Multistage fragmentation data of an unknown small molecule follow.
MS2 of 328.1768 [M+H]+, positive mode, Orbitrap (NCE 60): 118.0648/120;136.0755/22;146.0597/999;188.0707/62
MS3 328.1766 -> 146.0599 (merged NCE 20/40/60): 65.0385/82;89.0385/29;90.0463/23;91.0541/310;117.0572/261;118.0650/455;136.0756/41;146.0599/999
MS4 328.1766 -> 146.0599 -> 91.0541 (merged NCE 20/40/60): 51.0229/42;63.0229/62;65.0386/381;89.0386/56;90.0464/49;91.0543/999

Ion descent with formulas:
C17H22N5O2+ -(C8H14N4O)-> C9H8NO+ -(C2HNO)-> C7H7+
formula	C17H21N5O2
smiles	CCc1nc(C(C)NC(=O)c2ccc3c(c2)CCN3C(C)=O)n[nH]1
